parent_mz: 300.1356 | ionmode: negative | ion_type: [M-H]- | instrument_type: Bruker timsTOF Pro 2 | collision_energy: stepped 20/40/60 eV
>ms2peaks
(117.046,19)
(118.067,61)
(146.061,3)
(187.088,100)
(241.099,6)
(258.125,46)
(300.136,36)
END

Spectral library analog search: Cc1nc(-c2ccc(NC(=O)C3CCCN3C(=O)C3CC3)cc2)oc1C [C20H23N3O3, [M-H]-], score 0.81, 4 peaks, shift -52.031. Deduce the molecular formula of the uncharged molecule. C16H19N3O3. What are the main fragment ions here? 258.125 C14H16N3O2-; 187.088 C11H11N2O-; 118.067 C8H8N-. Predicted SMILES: CC(=O)NCCC(=O)Nc1ccc(-c2nc(C)c(C)o2)cc1. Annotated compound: N-[4-(4,5-dimethyl-1,3-oxazol-2-yl)phenyl]-3-acetamidopropanamide.
